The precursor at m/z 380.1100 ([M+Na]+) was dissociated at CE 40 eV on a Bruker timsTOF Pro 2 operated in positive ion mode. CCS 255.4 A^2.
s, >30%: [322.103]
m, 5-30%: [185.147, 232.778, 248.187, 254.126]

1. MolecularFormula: C19H19NO6
2. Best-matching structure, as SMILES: O=C(O)COc1ccc(CCNC(=O)c2cccc3c2OCCO3)cc1
3. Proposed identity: 2-(4-{2-[(2,3-dihydro-1,4-benzodioxin-5-yl)formamido]ethyl}phenoxy)acetic acid
